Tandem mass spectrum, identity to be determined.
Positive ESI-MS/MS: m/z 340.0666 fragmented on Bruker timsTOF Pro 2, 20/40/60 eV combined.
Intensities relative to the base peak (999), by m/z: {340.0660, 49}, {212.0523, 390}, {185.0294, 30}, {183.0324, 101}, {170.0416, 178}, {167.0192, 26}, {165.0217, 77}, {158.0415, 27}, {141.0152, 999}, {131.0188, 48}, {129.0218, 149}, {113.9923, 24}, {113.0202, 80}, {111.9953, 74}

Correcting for [M+H]+, the parent compound comes out at 340.0666 - 1.0073 = 339.0593 Da.
Elemental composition C15H12ClF2N3O2 (+2.1 ppm, RDBE 10), picked from 95 formulas within 10 ppm.
Breaking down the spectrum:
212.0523 C10H8F2NO2+, loss of C5H5ClN2
183.0324 C8H8ClN2O+, loss of C7H5F2NO
170.0416 C8H6F2NO+, loss of C7H7ClN2O
165.0217 C8H6ClN2+, loss of C7H7F2NO2
141.0152 C7H3F2O+, loss of C8H10ClN3O
129.0218 C5H6ClN2+, loss of C10H7F2NO2
113.0202 C6H3F2+, loss of C9H10ClN3O2
Structure: O=C(CCNC(=O)c1ccc(F)cc1F)Nc1ccc(Cl)cn1 (C15H12ClF2N3O2).
